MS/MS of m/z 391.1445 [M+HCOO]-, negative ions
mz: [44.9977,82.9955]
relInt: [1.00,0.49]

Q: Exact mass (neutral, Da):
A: 346.1463
Q: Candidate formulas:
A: C17H22N4O2S (-0.1 ppm), C15H24FN2O4P (+1.5 ppm), C14H23FN4O3S (-3.4 ppm), C12H17F3N8O (-4.2 ppm); 35 CHNOPSFCl formulas within 5 ppm
Q: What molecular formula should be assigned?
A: C17H22N4O2S
Q: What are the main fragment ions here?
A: 82.9955 C4H3S-
Q: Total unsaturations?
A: 9
Q: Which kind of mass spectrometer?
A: Orbitrap ID-X
Q: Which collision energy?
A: NCE 60%
